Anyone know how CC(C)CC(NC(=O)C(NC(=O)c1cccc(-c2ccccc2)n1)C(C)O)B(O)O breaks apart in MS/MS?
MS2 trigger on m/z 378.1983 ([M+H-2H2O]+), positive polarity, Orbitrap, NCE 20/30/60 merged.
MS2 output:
71.0852 16
118.0411 8
150.0545 4
154.0650 29
172.0757 100
181.0764 9
200.0704 28
237.1019 5
264.1132 67
290.1113 4
294.1319 12
378.1992 17
